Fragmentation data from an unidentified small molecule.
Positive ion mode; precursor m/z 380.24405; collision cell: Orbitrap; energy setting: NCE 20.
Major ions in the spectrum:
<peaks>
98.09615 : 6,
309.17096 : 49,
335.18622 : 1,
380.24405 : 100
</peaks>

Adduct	[M+H]+
Neutral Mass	379.2372
Precursor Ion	C22H30N5O+
Fragments	309.17096 C18H21N4O+, 98.09615 C6H12N+
Formula	C22H29N5O
Rdbe	11
Groups	tertiary amine; benzene ring; piperazine; pyrazole
Name	1-[2-(4-BUTOXYPHENYL)PYRAZOLO[1,5-A]PYRAZIN-4-YL]-4-ETHYLPIPERAZINE
Smiles	CCCCOc1ccc(-c2cc3c(N4CCN(CC)CC4)nccn3n2)cc1
